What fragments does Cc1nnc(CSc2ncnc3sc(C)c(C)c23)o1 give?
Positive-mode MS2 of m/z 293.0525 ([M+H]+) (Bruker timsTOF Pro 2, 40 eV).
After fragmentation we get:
163.0326 : 1000; 175.0328 : 102; 180.9894 : 196; 195.0049 : 435; 196.0124 : 564; 202.0440 : 122; 209.0206 : 480; 237.0158 : 153
Ion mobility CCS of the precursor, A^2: 160.1
